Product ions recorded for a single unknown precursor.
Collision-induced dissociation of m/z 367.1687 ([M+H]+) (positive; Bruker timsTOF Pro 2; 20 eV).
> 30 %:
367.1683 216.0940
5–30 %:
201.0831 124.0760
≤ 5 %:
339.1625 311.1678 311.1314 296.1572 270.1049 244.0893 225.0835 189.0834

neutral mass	366.1604
fragments	244.0893 C13H11FN3O+; 216.0940 C12H11FN3+; 201.0831 C12H10FN2+
formula	C19H19FN6O
rdbe	13
smiles	O=C(c1cn(C2CCC2)nn1)N1CCc2c(ncn2-c2ccc(F)cc2)C1
